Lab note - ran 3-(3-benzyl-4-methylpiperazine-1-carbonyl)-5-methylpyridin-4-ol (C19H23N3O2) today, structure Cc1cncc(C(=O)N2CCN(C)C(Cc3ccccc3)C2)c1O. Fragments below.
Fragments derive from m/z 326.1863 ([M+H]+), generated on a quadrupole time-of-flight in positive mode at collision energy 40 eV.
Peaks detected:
```text
91.055 [10] = C7H7+;
92.050 [6] = C6H6N+;
115.055 [5] = C9H7+;
117.070 [23] = C9H9+;
134.097 [6] = C9H12N+;
135.056 [15] = C7H7N2O+;
136.040 [100] = C7H6NO2+;
148.112 [4] = C10H14N+;
179.082 [43] = C9H11N2O2+;
191.154 [25] = C12H19N2+;
193.097 [45] = C10H13N2O2+;
308.176 [18] = C19H22N3O+
```
Ion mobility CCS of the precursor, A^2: 178.5
